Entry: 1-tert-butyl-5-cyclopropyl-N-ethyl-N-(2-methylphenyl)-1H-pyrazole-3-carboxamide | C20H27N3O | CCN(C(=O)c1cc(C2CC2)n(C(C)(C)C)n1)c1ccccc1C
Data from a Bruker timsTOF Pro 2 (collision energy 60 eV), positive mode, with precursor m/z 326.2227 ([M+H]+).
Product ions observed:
Ion m/z	Rel. Int. (%)	ion
77.0400	53	C6H5+
80.0505	4
91.0553	9	C7H7+
106.0661	9	C7H8N+
107.0736	14	C7H9N+
108.0814	7	C7H10N+
134.0617	11	C8H8NO+
135.0561	100	C7H7N2O+
CCS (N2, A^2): 179.7
